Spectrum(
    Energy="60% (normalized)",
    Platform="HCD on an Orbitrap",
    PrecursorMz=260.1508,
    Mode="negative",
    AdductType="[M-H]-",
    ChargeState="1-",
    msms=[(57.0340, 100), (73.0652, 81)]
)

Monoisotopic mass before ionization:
261.1576
Which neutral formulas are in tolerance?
C13H27NS2 (-1.6 ppm), C8H19F4N5 (+1.6 ppm), C12H23NO5 (+1.7 ppm), C13H19N5O (-3.4 ppm)
Give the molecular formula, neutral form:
C12H23NO5
